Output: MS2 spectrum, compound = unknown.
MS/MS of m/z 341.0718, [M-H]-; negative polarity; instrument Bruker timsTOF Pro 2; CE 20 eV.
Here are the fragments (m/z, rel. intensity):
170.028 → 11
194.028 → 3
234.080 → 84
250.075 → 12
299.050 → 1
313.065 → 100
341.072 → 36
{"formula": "C16H14N4O3S", "groups": "amide, benzene ring", "smiles": "CS(=O)(=O)c1ccc(NC(=O)c2ccccc2-n2ccnn2)cc1", "name": "N-(4-methanesulfonylphenyl)-2-(1H-1,2,3-triazol-1-yl)benzamide"}
